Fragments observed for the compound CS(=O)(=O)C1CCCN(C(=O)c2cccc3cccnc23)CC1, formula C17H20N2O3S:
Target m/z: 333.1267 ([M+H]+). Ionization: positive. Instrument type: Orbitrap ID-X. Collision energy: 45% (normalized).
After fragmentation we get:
Large: m/z 156.044 [C10H6NO+], 174.055
Medium: m/z 128.049 [C9H6N+]
Small: m/z 146.060
